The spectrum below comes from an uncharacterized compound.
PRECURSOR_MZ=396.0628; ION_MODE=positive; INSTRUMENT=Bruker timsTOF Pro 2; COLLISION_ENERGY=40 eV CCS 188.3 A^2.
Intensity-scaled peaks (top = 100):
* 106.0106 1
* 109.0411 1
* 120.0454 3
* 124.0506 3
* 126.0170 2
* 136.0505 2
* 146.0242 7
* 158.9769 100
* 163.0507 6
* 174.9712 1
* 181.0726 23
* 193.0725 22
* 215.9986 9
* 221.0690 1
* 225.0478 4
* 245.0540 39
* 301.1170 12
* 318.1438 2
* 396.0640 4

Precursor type [M+H]+; M(neutral) = 396.0628 - 1.0073 = 395.0555 Da.
10 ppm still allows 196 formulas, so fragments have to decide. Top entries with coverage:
C13H18ClN3O7S +0.3 ppm, 99%
C16H15Cl2N5O3 +0.8 ppm, 99%
C15H15ClN5O4P +1.3 ppm, 99%
Tied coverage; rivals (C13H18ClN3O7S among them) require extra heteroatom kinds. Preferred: C16H15Cl2N5O3, +0.8 ppm, RDBE 11.
Reading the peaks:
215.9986 C9H8Cl2NO+, loss of C7H8N4O2
193.0725 C8H9N4O2+, loss of C8H7Cl2NO
181.0726 C7H9N4O2+, loss of C9H7Cl2NO
158.9769 C7H5Cl2+, loss of C9H11N5O3
The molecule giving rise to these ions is Cn1c(=O)c2c(ncn2CC(=O)NCc2ccc(Cl)cc2Cl)n(C)c1=O (C16H15Cl2N5O3).
